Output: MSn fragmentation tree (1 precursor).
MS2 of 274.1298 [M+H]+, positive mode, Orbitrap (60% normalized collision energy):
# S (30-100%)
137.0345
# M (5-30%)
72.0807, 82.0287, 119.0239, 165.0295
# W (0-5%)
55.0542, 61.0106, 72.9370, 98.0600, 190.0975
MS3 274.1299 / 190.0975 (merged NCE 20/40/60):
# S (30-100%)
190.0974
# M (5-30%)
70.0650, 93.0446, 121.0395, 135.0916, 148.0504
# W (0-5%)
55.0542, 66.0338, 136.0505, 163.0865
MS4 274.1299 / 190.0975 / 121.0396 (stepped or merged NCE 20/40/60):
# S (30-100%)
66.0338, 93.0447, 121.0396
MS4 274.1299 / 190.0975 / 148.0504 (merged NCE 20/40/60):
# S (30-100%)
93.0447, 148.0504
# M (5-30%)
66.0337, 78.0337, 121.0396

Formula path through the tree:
C13H16N5O2+, minus C3H4N2O gives C10H12N3O+, minus C4H7N gives C6H5N2O+
C13H16N5O2+, minus C3H4N2O gives C10H12N3O+, minus C3H6 gives C7H6N3O+
Anyone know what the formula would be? C13H15N5O2. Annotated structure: Cc1noc(-c2ccc(NC(=O)N3CCCC3)cn2)n1.
